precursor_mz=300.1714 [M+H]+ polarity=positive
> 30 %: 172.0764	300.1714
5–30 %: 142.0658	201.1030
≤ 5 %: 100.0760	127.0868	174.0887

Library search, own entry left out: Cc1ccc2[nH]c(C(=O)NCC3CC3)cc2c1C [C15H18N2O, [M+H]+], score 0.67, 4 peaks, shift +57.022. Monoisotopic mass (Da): 299.1634. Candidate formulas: C10H21N9S (+0.2 ppm), C17H21N3O2 (+2.5 ppm), C12H22ClN7 (+5.4 ppm); 22 CHNOPSFCl formulas within 10 ppm. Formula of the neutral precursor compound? C17H21N3O2. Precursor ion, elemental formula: C17H22N3O2+. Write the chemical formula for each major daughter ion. 201.1030 C12H13N2O+, 172.0764 C11H10NO+, 142.0658 C10H8N+. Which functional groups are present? lactam, methoxy, secondary amine, benzene ring, pyridine. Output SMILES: C(NCC1CCCNC1=O)c1cc2ccccc2nc1OC. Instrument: Bruker timsTOF Pro 2. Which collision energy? 20 eV. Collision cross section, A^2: 175.8.
